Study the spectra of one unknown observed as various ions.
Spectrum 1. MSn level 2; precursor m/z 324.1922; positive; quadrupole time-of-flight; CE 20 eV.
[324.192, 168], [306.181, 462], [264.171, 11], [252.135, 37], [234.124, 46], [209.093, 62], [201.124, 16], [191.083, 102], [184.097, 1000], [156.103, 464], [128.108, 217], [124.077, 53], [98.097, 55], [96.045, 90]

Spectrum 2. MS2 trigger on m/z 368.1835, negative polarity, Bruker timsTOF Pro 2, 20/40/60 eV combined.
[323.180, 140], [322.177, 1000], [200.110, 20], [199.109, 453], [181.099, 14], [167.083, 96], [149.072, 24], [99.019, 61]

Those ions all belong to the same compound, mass 323.1849 from 324.1922 as [M+H]+, 323.1853 from 368.1835 as [M+HCOO]-.
Formula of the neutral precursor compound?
C16H25N3O4
Write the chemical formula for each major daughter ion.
from the [M+HCOO]- precursor, 322.177 C16H24N3O4-, 199.109 C9H15N2O3-, 167.083 C8H11N2O2-, 99.019 C3H3N2O2-
What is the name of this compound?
N-[(3-ethyl-5-methyl-1,2-oxazol-4-yl)methyl]-2-(3-methoxy-2-oxoazepan-1-yl)acetamide
2D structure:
CCc1noc(C)c1CNC(=O)CN1CCCCC(OC)C1=O
